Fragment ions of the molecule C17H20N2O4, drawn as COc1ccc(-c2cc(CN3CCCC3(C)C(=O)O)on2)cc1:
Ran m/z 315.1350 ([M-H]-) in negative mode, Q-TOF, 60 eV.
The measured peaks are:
mass/charge	117.0347	118.0292	172.0395	144.0467	92.0258	145.0299	128.0711	131.0365
intensity	1.00	0.58	0.58	0.29	0.27	0.24	0.22	0.10
label	-	C7H4NO-	C10H6NO2-	C9H6NO-	C6H4O-	C9H5O2-	C6H10NO2-	-
